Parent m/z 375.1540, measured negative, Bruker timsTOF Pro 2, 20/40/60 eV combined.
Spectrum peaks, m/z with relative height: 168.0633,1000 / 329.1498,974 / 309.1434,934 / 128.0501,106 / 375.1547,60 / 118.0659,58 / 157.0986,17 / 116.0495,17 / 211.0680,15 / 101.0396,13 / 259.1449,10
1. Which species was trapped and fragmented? [M+HCOO]-
2. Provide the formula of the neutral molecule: C16H21F3N2O2
3. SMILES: CC1(C)C(O)CC1NC(=O)NC(Cc1ccccc1)C(F)(F)F
